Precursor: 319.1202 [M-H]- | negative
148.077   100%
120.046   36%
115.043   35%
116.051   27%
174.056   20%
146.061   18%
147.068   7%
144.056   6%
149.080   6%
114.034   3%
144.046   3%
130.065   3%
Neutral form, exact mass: 320.1273
Which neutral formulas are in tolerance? C18H16N4O2 (+0.5 ppm), C10H17F5N4O2 (+1.0 ppm), C18H24OS2 (+1.9 ppm), C15H17FN4O3 (-3.1 ppm); 50 CHNOPSFCl formulas within 10 ppm
Molecular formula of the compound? C18H16N4O2
Can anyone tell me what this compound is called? 1-[4-(1H-1,2,3-triazol-1-yl)benzoyl]-1,2,3,4-tetrahydroquinolin-8-ol
Report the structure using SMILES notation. O=C(c1ccc(-n2ccnn2)cc1)N1CCCc2cccc(O)c21
MS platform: Bruker timsTOF Pro 2
Collision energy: 40 eV
CCS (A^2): 176.4
